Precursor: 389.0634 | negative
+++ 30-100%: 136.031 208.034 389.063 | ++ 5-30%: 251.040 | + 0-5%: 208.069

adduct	[M-H]-
formula	C18H16ClFN4OS
precursor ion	C18H15ClFN4OS-
smiles	Cc1nc(Nc2ccc(F)cn2)sc1C(=O)NCCc1ccc(Cl)cc1
instrument	Orbitrap ID-X
collision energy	stepped or merged NCE 20/45/60
